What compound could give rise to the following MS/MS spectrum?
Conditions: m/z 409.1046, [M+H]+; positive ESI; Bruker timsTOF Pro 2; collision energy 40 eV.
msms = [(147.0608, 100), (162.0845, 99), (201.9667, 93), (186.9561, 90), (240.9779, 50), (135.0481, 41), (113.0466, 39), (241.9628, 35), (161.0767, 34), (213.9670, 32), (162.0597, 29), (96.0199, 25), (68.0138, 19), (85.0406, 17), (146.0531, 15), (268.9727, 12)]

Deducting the [M+H]+ adduct from the precursor gives 409.1046 - 1.0073 = 408.0973 Da.
Elemental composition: C18H22BrFN4O, +3.0 ppm, RDBE 9.
Consistent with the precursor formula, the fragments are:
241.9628 C9H6BrFNO+, loss of C9H17N3
201.9667 C7H6BrFN+, loss of C11H17N3O
186.9561 C7H5BrF+, loss of C11H18N4O
162.0845 C11H11F+, loss of C7H12BrN4O
113.0466 C3H5N4O+, loss of C15H18BrF
Candidate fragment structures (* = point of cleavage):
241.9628 *CC(NC(*)=O)c1cc(F)cc(Br)c1
201.9667 *NC(*)c1cc(F)cc(Br)c1
186.9561 *C(*)c1cc(F)cc(Br)c1
162.0845 *c1cc(F)cc(C(*)CC2CC2)c1
In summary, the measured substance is C1CC1CC(NC(=O)c1cn(C(C)(C)C)nn1)c1cc(F)cc(Br)c1, of composition C18H22BrFN4O.
